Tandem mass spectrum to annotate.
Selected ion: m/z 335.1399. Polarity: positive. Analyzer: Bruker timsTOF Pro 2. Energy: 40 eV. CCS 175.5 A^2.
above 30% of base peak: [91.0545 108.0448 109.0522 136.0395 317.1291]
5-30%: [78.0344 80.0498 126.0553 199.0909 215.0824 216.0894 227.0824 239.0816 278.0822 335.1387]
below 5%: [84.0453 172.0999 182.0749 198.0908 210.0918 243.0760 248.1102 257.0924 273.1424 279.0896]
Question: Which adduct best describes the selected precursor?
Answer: [M+H]+
Question: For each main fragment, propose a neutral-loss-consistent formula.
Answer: 317.1291 C20H17N2O2+; 136.0395 C7H6NO2+; 109.0522 C6H7NO+; 108.0448 C6H6NO+; 91.0545 C7H7+
Question: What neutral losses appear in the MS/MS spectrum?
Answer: H2O (water) to 317.1291
Question: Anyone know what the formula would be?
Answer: C20H18N2O3
Question: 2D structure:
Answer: Cn1ccc(C(=O)Nc2cc(Cc3ccccc3)ccc2O)cc1=O
